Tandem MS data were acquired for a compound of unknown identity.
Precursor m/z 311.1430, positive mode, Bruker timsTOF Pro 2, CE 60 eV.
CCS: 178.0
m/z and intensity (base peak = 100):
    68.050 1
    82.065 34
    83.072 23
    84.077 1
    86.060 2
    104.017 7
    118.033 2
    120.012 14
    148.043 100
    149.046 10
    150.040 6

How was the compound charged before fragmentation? [M+H]+. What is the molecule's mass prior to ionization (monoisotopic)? 310.1351. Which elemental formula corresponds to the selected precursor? C15H23N2O3S+. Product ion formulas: 148.043 C5H10NO2S+, 83.072 C5H9N+, 82.065 C5H8N+. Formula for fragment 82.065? C5H8N+. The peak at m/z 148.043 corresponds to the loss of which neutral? C10H13NO. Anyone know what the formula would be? C15H22N2O3S. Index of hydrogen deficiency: 6. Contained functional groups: amide; tertiary amine; benzene ring. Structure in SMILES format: CCN(C(=O)CN1CCS(=O)(=O)CC1)c1cccc(C)c1. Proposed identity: 2-(1,1-dioxo-1lambda6-thiomorpholin-4-yl)-N-ethyl-N-(3-methylphenyl)acetamide.
